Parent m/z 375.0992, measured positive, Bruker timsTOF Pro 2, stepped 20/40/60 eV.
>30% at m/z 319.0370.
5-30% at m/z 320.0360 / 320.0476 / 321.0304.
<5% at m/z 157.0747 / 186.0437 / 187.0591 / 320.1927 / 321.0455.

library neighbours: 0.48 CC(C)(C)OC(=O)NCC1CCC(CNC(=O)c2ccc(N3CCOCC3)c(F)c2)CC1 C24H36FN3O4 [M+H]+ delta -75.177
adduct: [M+Na]+
candidate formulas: C16H20N2O5S (+1.9 ppm), C15H25ClO5S (-3.2 ppm), C14H22FO7P (+3.6 ppm), C19H22F2S2 (-8.9 ppm), C12H16N8O3S (+9.6 ppm); 102 CHNOPSFCl formulas within 10 ppm
formula: C16H20N2O5S
fragments: 319.0370 C12H12N2NaO5S+
smiles: COc1cc(OC)cc(-c2nnc(SCC(=O)OC(C)(C)C)o2)c1
